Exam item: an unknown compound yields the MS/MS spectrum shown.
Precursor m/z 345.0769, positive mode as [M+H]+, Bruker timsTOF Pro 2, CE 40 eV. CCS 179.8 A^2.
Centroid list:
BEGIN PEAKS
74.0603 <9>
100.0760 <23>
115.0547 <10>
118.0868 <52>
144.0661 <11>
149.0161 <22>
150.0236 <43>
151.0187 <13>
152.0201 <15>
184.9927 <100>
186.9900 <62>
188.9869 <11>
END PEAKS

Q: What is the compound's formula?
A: C15H18Cl2N2O3
Q: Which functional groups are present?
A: alcohol, urea, benzene ring, morpholine, aryl chloride
Q: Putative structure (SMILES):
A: C1CN(C(=O)NC2CCc3c2ccc(Cl)c3Cl)CC(CO)O1
